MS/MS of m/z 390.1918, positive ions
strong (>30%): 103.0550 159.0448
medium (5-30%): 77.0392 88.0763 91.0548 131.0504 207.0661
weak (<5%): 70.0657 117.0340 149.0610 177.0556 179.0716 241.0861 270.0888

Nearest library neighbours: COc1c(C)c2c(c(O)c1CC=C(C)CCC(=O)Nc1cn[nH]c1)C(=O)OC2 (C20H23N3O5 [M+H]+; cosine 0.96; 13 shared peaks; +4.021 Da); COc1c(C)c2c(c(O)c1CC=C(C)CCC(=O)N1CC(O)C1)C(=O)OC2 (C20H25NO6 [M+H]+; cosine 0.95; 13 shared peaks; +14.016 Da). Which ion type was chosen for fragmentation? [M+H]+. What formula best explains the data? C21H27NO6. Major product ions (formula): 207.0661 C11H11O4+; 159.0448 C10H7O2+; 131.0504 C9H7O+; 103.0550 C8H7+; 91.0548 C7H7+. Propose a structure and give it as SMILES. COc1c(C)c2c(c(O)c1CC=C(C)CCC(=O)N1CC(C)(O)C1)C(=O)OC2. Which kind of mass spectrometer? Bruker timsTOF Pro 2. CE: 60 eV. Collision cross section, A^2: 196.2.
